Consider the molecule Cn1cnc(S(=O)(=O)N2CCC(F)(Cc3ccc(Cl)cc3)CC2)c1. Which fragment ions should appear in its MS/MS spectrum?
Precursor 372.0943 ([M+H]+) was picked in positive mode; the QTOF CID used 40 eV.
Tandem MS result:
(82.0537,0.10)[C4H6N2+] (83.0612,0.10)[C4H7N2+]
(145.0075,0.05) (147.0232,0.06)
(174.0339,1.00) (206.0740,0.08)
(352.0891,0.77)[C16H19ClN3O2S+] (372.0951,0.24)[C16H20ClFN3O2S+]
